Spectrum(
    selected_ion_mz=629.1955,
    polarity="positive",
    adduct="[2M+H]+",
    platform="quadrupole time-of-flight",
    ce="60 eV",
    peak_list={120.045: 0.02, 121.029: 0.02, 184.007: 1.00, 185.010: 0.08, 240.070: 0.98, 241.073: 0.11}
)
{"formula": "C13H18N2O5S", "fragments": "240.070 C11H14NO3S+; 184.007 C7H6NO3S+", "smiles": "CC(C)(C)NS(=O)(=O)c1ccc(C(=O)NCC(=O)O)cc1"}
